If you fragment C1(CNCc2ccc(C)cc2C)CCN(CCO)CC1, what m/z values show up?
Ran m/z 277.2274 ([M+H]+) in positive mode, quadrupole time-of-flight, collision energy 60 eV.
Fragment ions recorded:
77.039;223 [C6H5+] / 79.054;89 [C6H7+] / 82.065;67 [C5H8N+] / 91.055;917 [C7H7+] / 93.070;69 [C7H9+] / 98.097;134 [C6H12N+] / 103.055;204 [C8H7+] / 104.062;304 [C8H8+] / 115.054;85 [C9H7+] / 117.070;234 [C9H9+] / 119.086;999 [C9H11+] / 142.123;319 [C8H16NO+]
